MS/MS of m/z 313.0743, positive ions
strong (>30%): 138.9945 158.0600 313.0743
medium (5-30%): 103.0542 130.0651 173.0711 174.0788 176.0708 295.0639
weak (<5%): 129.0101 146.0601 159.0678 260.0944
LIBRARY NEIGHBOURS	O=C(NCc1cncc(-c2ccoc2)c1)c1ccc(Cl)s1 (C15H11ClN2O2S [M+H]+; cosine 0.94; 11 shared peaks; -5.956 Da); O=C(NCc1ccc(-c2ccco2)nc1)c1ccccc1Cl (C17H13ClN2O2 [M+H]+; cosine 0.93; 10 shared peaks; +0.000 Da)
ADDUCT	[M+H]+
NEUTRAL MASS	312.0666
CANDIDATE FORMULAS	C12H10F2N4O4 (0.0 ppm), C12H16ClF3N2S (-1.5 ppm), C17H13ClN2O2 (+1.5 ppm), C15H18ClO3P (-3.8 ppm), C13H11F3N4S (+4.4 ppm); 35 CHNOPSFCl formulas within 5 ppm
FORMULA	C17H13ClN2O2
SMILES	O=C(NCc1cncc(-c2ccco2)c1)c1cccc(Cl)c1
INSTRUMENT	Orbitrap ID-X
COLLISION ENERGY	45% (normalized)
